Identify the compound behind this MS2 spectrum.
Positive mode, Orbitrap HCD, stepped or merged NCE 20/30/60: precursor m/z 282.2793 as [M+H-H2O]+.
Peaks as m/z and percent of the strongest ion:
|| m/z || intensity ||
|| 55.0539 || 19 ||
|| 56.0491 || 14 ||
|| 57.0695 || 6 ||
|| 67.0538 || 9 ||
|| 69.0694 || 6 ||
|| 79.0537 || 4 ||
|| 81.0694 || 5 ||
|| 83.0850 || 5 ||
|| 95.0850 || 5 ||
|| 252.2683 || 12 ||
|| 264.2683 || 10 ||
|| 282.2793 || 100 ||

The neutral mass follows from [M+H-H2O]+ as 282.2793 + 17.0033 = 299.2826 Da.
No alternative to C18H37NO2 lies within 5 ppm; its error is +0.5 ppm and RDBE is 1.
Top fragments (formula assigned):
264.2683 C18H34N+, loss of water (H2O); d18:1 sphingoid base
252.2683 C17H34N+, loss of formaldehyde (CH2O)
67.0538 C5H7+, loss of C13H29NO
56.0491 C3H6N+, loss of C15H30O
55.0539 C4H7+, loss of C14H29NO
Assign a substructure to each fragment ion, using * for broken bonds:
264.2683 *CC(N)C(*)C=CCCCCCCCCCCCCC
252.2683 *C(N)C(*)C=CCCCCCCCCCCCCC
67.0538 *C=CCCC*
55.0539 *CCCC
What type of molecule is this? Organic nitrogen compounds > Organonitrogen compounds > Amines
Organisms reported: Homo sapiens
Everything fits sphingosine, C18H37NO2, SMILES CCCCCCCCCCCCCC=CC(O)C(N)CO.
